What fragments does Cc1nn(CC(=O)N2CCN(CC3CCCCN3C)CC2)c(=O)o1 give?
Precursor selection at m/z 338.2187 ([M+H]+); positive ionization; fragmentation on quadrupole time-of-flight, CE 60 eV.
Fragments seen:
strong (>30%): 112.112 [C7H14N+]
medium (5-30%): 70.065 [C4H8N+] 81.070 [C6H9+] 84.081 [C5H10N+]
weak (<5%): 79.054 [C6H7+] 82.065 [C5H8N+] 98.097 [C6H12N+] 110.096 [C7H12N+]
